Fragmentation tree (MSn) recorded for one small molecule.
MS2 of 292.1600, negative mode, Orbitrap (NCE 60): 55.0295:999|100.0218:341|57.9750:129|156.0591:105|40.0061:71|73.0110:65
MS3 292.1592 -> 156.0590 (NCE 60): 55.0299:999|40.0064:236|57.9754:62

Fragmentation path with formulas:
C14H22N5S- -(C8H12N2)-> C6H10N3S-
The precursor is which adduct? [M-H]-
Give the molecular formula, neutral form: C14H23N5S
SMILES: CC(C)(C)c1cc(CN(C)c2nc(CCC)ns2)[nH]n1
